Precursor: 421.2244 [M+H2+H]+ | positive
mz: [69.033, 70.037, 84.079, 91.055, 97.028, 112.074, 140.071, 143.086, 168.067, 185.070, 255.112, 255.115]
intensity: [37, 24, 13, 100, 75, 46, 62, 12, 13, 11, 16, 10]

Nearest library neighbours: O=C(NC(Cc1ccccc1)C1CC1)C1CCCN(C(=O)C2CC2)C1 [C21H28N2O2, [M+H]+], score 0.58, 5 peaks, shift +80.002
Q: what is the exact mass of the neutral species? 418.2005
Formulas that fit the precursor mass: C15H28FN8O3P (+2.1 ppm), C24H26N4O3 (+2.3 ppm), C19H27ClN8O (+4.4 ppm), C15H34N2O9S (+7.1 ppm), C16H33ClF2N4O2S (+8.1 ppm); 123 CHNOPSFCl formulas within 10 ppm
Q: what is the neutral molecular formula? C24H26N4O3
What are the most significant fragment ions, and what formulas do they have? 140.071 C7H10NO2+; 112.074 C6H10NO+; 97.028 C5H5O2+; 91.055 C7H7+; 69.033 C4H5O+
Characteristic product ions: 91.055 = benzyl/tropylium
Connectivity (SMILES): CN(CC(=O)Nc1ccccc1)C(=O)C1CCOC1c1cnn(Cc2ccccc2)c1
MS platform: Bruker timsTOF Pro 2
Which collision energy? 40 eV
